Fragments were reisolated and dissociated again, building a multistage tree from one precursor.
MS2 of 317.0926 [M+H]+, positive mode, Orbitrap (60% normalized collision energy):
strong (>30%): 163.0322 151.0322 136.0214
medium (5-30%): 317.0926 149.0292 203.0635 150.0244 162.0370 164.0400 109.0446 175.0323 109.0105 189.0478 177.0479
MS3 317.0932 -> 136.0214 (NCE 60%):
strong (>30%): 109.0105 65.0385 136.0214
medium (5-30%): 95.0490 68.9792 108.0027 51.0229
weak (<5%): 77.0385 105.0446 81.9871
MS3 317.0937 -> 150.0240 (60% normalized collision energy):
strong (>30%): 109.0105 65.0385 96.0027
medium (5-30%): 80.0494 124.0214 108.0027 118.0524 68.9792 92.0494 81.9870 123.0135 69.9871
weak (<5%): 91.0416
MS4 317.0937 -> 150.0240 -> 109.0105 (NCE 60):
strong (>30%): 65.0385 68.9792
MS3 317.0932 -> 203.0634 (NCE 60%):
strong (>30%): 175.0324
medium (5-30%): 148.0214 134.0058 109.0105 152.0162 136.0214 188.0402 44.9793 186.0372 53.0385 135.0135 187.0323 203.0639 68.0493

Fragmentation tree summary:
C14H16F3N2OS+ -(C7H10F3NO)-> C7H6NS+
C14H16F3N2OS+ -(C7H10F3O)-> C7H6N2S+ -(CHN2)-> C6H5S+
C14H16F3N2OS+ -(C3H5F3O)-> C11H11N2S+
Provide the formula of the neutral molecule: C14H15F3N2OS
Tentative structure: OC(C1CCN(c2nc3ccccc3s2)CC1)C(F)(F)F
